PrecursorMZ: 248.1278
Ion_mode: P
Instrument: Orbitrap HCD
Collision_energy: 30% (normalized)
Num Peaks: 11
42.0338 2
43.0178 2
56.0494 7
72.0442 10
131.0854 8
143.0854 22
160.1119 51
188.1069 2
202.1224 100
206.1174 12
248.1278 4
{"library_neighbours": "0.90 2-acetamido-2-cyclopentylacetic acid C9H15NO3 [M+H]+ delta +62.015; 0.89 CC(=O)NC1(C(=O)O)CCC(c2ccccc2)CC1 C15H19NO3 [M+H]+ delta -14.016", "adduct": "[M+H]+", "neutral_mass": "247.1208", "candidate_formulas": "C14H17NO3 (-1.3 ppm), C9H17F4NO2 (+4.0 ppm), C7H14FN7O2 (+4.9 ppm); 7 CHNOPSFCl formulas within 5 ppm", "formula": "C14H17NO3", "neutral_losses": "C2H2O (ketene) to 206.1174; CH2O2 (formic acid (or H2O + CO)) to 202.1224", "smiles": "CC(=O)N1CCC(C(=O)O)(c2ccccc2)CC1"}
